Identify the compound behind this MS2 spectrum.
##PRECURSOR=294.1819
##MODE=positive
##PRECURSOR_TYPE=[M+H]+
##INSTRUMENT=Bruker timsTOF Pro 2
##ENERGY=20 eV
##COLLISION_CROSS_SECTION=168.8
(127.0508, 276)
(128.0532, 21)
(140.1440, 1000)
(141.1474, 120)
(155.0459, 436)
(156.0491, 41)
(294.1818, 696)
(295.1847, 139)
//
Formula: C15H23N3O3
Smiles: CC1(C)CN(C(=O)CN2CCC(=O)NC2=O)C2CCCC21
